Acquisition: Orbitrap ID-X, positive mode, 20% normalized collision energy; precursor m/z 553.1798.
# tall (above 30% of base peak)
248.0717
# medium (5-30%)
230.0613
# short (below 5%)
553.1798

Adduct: [M+H]+
Neutral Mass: 552.1721
Formula: C30H22F2N6O3
Class: Benzenoids > Benzene and substituted derivatives > Anilides
Name: Merestinib
Smiles: Cc1ccc(C(=O)Nc2ccc(Oc3cc4cnn(C)c4cc3-c3cn[nH]c3)c(F)c2)c(=O)n1-c1ccc(F)cc1
